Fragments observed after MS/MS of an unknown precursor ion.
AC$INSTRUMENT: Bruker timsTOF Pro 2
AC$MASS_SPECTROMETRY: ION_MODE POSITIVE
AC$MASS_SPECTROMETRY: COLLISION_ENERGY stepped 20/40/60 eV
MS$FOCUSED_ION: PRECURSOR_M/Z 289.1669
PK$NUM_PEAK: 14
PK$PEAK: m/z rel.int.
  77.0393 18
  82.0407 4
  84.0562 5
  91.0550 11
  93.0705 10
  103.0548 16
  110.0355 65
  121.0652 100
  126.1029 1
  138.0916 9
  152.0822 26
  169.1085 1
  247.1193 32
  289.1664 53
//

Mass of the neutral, [M+H]+ basis: 289.1669 - 1.0073 = 288.1596 Da
17 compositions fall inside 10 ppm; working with C15H20N4O2 (+3.5 ppm; RDBE 8).
Main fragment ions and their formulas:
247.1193 C12H15N4O2+, loss of propene (C3H6)
152.0822 C7H10N3O+, loss of C8H11NO
121.0652 C8H9O+, loss of C7H12N4O
110.0355 C4H4N3O+, loss of C11H17NO
103.0548 C8H7+, loss of C7H14N4O2
91.0550 C7H7+, loss of C8H14N4O2; benzyl/tropylium
77.0393 C6H5+, loss of C9H16N4O2; phenyl
For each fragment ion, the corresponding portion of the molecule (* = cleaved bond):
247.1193 *n1cc(NC(=O)NCCc2ccc(O)cc2)cn1
152.0822 *C(=O)Nc1cnn(C(C)C)c1
121.0652 *CCc1ccc(O)cc1
110.0355 *C(=O)Nc1cnn(*)c1
Final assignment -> 1-[2-(4-hydroxyphenyl)ethyl]-3-[1-(propan-2-yl)-1H-pyrazol-4-yl]urea, C15H20N4O2, CC(C)n1cc(NC(=O)NCCc2ccc(O)cc2)cn1
